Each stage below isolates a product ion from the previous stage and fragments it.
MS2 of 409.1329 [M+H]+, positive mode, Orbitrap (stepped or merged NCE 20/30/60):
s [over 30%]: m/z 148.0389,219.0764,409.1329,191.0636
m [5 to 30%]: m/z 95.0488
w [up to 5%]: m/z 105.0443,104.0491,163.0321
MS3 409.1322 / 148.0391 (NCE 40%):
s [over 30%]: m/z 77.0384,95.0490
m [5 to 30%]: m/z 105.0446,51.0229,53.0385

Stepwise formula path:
C21H21N4O3S+, minus C13H15N3OS gives C8H6NO2+
Q: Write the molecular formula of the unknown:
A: C21H20N4O3S
Q: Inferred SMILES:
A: O=C(Cn1c(=O)oc2ccccc21)NCCn1nc(-c2cccs2)cc1C1CC1
